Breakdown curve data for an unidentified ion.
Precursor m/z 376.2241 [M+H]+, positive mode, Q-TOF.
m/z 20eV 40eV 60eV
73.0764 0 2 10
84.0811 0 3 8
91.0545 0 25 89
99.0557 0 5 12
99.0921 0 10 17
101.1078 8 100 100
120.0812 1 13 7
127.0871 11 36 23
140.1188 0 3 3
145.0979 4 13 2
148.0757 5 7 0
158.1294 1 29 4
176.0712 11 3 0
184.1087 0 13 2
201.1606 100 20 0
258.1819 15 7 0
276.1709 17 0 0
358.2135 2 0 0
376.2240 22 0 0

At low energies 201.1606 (C10H21N2O2+) dominates the spectrum; 101.1078 (C5H13N2+) does so at high energies.
1. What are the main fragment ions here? 276.1709 C15H22N3O2+, 258.1819 C12H24N3O3+, 201.1606 C10H21N2O2+, 184.1087 C8H14N3O2+, 176.0712 C10H10NO2+, 158.1294 C7H16N3O+, 145.0979 C6H13N2O2+, 127.0871 C6H11N2O+
2. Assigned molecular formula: C20H29N3O4
3. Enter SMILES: c1cccc(CC(=O)NCC(=O)N2CCCN(C(=O)OCC(C)C)CC2)c1
